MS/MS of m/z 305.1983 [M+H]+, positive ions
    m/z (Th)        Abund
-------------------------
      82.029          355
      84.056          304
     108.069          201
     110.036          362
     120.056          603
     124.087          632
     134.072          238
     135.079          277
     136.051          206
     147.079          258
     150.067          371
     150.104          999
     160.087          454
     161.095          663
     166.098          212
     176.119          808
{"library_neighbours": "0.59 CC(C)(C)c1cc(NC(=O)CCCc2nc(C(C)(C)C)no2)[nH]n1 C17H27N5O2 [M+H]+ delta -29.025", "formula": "C16H24N4O2", "precursor_ion": "C16H25N4O2+", "rdbe": "7", "smiles": "Cc1cnoc1C(=O)Nc1cc(C(C)(C)C)nn1C(C)(C)C", "instrument": "Bruker timsTOF Pro 2", "collision_energy": "60 eV", "ccs": "179.6"}
